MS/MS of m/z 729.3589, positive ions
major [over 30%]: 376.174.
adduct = [2M+Na]+
formula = C19H23N5O2
instrument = Bruker timsTOF Pro 2
collision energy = 20 eV
ccs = 256.0
